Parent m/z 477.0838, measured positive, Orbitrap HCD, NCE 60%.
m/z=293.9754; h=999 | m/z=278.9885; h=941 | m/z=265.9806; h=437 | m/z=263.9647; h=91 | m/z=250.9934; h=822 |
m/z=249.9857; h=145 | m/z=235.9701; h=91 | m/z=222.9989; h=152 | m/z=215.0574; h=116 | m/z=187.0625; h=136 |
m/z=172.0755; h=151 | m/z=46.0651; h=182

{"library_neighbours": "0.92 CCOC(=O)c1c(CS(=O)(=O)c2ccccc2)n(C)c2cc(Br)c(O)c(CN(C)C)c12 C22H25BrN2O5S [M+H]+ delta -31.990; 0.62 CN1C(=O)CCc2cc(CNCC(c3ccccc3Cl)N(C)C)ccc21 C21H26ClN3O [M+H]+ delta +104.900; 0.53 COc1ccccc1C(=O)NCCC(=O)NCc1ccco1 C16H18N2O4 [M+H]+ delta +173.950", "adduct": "[M+H]+", "formula": "C22H25BrN2O3S", "fragments": "293.9754 C12H9BrNO3+; 265.9806 C11H9BrNO2+; 46.0651 C2H8N+", "class": "Organoheterocyclic compounds > Indoles and derivatives > Indolecarboxylic acids and derivatives", "smiles": "CCOC(=O)c1c(CSc2ccccc2)n(C)c2cc(Br)c(O)c(CN(C)C)c12", "name": "Arbidol"}
